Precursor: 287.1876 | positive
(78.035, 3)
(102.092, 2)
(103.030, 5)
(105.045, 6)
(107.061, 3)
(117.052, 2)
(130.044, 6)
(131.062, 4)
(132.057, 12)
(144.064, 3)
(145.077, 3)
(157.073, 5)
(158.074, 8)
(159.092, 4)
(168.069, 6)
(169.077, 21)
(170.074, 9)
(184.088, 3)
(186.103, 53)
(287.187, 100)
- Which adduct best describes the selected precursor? [M+H]+
- Neutral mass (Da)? 286.1794
- Write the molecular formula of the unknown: C16H22N4O
- Putative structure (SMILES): CC1CN(C2CCN(c3cccnc3C#N)CC2)CCO1
- Instrument: Bruker timsTOF Pro 2
- CE: stepped 20/40/60 eV
- Collision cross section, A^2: 163.0
